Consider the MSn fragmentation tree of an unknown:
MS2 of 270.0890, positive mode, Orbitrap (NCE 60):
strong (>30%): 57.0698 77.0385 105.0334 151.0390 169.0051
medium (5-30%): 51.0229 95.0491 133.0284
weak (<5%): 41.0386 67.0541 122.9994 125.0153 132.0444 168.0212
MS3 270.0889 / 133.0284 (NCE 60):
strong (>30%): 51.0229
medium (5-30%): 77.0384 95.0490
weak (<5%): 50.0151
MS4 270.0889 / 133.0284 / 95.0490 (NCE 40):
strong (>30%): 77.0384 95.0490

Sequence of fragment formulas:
C13H17ClNO3+, minus C5H12ClNO gives C8H5O2+
{"adduct": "[M+H]+", "formula": "C13H16ClNO3", "smiles": "CC(C)(C)C(=O)NCc1ccc(Cl)c(C(=O)O)c1"}
